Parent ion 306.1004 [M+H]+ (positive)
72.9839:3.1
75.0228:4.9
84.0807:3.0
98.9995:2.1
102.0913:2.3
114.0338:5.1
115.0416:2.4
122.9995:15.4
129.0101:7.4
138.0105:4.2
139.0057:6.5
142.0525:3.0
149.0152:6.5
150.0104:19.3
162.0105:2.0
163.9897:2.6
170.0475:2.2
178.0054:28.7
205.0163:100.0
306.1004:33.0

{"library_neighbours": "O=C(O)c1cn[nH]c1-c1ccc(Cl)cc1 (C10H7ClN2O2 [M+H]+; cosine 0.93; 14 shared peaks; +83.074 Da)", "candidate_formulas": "C15H16ClN3O2 (+0.1 ppm), C7H18Cl2FN7O (-0.9 ppm), C13H12FN5O3 (+2.3 ppm), C9H17F2NO8 (+3.0 ppm), C12H17ClFN3O3 (-3.7 ppm); 22 CHNOPSFCl formulas within 5 ppm", "formula": "C15H16ClN3O2", "fragments": "205.0163 C10H6ClN2O+; 142.0525 C9H6N2+; 75.0228 C6H3+", "groups": "amide, alcohol, benzene ring, pyrazole, aryl chloride", "smiles": "c1n[nH]c(-c2ccccc2Cl)c1C(=O)N1CC(O)(CC)C1", "instrument": "Orbitrap ID-X, MSn scans merged into one pseudo-MS2", "collision_energy": "stepped or merged NCE 20/30/40/60"}
